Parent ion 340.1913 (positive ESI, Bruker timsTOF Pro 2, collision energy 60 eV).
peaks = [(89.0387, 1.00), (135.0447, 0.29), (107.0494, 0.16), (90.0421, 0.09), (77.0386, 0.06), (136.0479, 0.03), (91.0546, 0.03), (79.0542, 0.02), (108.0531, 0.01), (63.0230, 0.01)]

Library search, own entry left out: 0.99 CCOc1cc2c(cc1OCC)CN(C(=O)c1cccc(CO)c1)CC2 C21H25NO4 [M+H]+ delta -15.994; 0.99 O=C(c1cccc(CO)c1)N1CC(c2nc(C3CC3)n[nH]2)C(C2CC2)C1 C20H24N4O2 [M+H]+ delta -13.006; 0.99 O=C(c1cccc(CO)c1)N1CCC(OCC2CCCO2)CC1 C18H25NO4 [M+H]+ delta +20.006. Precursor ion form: [M+H]+. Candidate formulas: C18H26FNO4 (-1.7 ppm), C21H25NO3 (+1.7 ppm), C15H27F2NO5 (-5.0 ppm); 31 CHNOPSFCl formulas within 10 ppm. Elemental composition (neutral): C21H25NO3. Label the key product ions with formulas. 135.0447 C8H7O2+, 107.0494 C7H7O+, 89.0387 C7H5+. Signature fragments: 91.0546 = benzyl/tropylium; 77.0386 = phenyl. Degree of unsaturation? 10. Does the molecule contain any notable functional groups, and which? amide; alcohol; benzene ring; piperidine. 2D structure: c1ccc(CO)cc1C(=O)N1CCCC(CO)(Cc2ccccc2)C1.
